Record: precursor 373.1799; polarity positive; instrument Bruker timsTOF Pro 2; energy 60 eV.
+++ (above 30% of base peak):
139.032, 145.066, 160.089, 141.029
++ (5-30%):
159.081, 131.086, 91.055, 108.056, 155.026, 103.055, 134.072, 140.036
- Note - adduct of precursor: [M+H]+
- Formulas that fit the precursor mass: C20H25ClN4O (+2.5 ppm), C10H20F4N10O (-8.4 ppm), C13H30ClN4O4P (+8.9 ppm); 79 CHNOPSFCl formulas within 10 ppm
- What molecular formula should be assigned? C20H25ClN4O
- Can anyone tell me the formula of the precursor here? C20H26ClN4O+
- What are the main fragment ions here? 159.081 C11H11O+, 145.066 C10H9O+, 139.032 C8H8Cl+
- Informative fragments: 91.055 = benzyl/tropylium
- Calculate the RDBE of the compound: 10
- Which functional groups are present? secondary amine; benzene ring; piperidine; pyrimidine; aryl chloride
- Best-matching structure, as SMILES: n1cccnc1N1CCC(NC2CCCOc3c(C)cc(Cl)cc32)CC1
